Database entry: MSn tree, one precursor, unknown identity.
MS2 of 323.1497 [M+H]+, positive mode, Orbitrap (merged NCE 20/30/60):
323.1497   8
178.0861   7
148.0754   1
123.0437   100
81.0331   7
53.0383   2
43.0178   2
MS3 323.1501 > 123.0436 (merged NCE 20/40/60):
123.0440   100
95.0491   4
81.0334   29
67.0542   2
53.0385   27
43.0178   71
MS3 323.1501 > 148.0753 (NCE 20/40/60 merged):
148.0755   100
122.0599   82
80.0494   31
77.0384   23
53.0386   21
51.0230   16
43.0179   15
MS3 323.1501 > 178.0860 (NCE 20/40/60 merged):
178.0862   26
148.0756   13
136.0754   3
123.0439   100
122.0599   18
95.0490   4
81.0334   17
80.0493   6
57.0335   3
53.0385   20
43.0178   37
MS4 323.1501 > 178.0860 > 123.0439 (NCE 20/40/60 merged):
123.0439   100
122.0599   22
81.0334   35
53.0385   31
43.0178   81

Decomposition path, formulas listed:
C18H19N4O2+ -(C11H12N4)-> C7H7O2+
C18H19N4O2+ -(C9H9N3O)-> C9H10NO+
C18H19N4O2+ -(C8H7N3)-> C10H12NO2+ -(C3H5N)-> C7H7O2+
{"formula": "C18H18N4O2", "smiles": "Cc1cc(C(=O)N2CC(n3cc(-c4ccccc4)nn3)C2)c(C)o1"}
